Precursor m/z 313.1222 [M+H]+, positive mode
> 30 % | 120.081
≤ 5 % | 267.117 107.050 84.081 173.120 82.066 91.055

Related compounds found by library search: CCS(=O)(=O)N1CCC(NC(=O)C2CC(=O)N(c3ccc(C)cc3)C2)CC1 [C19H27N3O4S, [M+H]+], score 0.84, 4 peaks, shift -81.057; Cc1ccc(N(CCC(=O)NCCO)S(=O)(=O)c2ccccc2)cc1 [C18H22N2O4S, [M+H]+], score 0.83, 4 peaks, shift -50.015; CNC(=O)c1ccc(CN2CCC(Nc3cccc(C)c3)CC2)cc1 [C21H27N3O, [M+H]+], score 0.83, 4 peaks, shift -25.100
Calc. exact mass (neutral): 312.1144
Which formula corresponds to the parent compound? C14H20N2O4S
What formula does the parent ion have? C14H21N2O4S+
Neutral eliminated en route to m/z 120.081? C6H11NO4S
Calc. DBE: 6
Which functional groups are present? carboxylic acid; tertiary amine; sulfonamide; benzene ring; pyrrolidine
SMILES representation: CNS(=O)(=O)c1ccc(CN2CCCC2(C)C(=O)O)cc1
Which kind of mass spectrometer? Bruker timsTOF Pro 2
Which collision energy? 40 eV
Collision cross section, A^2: 177.2
